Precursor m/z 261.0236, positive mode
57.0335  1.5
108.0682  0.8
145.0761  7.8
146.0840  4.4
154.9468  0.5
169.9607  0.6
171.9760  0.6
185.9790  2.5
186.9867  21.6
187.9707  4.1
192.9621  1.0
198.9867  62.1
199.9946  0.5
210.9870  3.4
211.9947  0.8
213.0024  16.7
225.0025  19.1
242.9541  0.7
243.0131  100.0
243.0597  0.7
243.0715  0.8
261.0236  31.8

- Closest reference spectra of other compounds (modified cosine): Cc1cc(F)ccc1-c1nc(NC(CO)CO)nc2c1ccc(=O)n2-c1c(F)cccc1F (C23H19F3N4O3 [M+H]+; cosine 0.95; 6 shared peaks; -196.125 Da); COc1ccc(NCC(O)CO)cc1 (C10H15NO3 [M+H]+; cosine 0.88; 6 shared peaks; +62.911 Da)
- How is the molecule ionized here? [M+H]+
- Proposed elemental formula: C9H13BrN2O2
- Peak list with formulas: 243.0131 C9H12BrN2O+; 225.0025 C9H10BrN2+; 213.0024 C8H10BrN2+; 198.9867 C7H8BrN2+; 186.9867 C6H8BrN2+
- Tentative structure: Cc1nc(NC(CO)CO)ccc1Br
- Which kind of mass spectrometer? Orbitrap ID-X
- Energy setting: NCE 30
